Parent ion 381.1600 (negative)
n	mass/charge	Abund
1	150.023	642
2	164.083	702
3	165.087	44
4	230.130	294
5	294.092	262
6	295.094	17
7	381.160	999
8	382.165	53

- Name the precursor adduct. [M-H]-
- Candidate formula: C17H26N4O4S
- Fragmentation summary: 294.092 C13H16N3O3S-; 230.130 C13H16N3O-; 164.083 C8H10N3O-; 150.023 C4H8NO3S-
- NEUTRAL_LOSSES: C4H9NO (morpholine) to 294.092
- In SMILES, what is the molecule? O=C(c1[nH]nc2c1CCCC2)N1CCCC(S(=O)(=O)N2CCOCC2)C1
- Which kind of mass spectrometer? Bruker timsTOF Pro 2
- Collision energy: 20 eV
- CCS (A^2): 197.6
